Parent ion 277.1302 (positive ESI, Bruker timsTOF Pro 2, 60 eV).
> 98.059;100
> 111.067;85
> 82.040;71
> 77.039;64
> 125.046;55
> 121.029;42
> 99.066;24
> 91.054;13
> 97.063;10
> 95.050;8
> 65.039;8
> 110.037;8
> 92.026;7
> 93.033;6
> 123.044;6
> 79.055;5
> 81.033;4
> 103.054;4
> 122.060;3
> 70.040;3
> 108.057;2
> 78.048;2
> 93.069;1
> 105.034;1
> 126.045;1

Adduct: [M+H]+
Formula: C13H16N4O3
Fragments: 125.046 C4H5N4O+; 121.029 C7H5O2+; 111.067 C4H7N4+; 82.040 C3H4N3+; 77.039 C6H5+
Groups: amide, benzene ring
Smiles: CCOc1ccccc1OCC(=O)Nc1n[nH]c(C)n1
